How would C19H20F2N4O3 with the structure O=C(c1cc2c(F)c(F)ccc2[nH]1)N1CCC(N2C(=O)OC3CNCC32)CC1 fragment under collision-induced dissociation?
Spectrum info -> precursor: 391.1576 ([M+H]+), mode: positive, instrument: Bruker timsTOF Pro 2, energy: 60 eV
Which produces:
mass & intensity & assignment \\
180.0263 & 100 & C9H4F2NO+ \\
84.0808 & 87 & C5H10N+ \\
152.0310 & 78 & C8H4F2N+ \\
125.0200 & 70 &  \\
212.1400 & 26 &  \\
68.0496 & 24 & C4H6N+ \\
166.0463 & 12 &  \\
82.0653 & 5 & C5H8N+ \\
129.0660 & 4 & C5H9N2O2+ \\
195.1134 & 3 &  \\
67.0547 & 3 & C5H7+ \\
128.0707 & 2 & C6H10NO2+ \\
